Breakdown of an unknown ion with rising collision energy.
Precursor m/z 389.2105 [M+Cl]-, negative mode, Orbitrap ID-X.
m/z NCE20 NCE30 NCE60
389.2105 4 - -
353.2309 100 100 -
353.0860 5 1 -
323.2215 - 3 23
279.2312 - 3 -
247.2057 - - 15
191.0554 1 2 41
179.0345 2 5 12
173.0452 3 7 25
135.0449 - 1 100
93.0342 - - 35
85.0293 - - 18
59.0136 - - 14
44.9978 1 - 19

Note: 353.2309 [C20H33O5-] is the top peak at low CE, replaced by 135.0449 [C8H7O2-] once the energy is high.
{"fragments": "353.2309 C20H33O5-, 323.2215 C19H31O4-, 247.2057 C17H27O-, 135.0449 C8H7O2-, 93.0342 C6H5O-, 85.0293 C4H5O2-, 59.0136 C2H3O2-, 44.9978 CHO2-", "formula": "C20H34O5", "smiles": "OCCC(CO)CCC1(C)C(C)CCC2(CO)C(C(=O)O)=CCCC21"}
